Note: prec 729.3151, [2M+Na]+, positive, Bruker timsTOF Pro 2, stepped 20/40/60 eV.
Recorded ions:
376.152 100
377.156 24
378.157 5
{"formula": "C21H23NO4"}
